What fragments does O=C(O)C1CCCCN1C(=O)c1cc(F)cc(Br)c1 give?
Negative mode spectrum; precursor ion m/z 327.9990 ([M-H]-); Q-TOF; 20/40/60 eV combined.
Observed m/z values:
Mass;norm. int.
78.919;100
327.999;52
204.083;11
264.003;6
CCS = 166.1
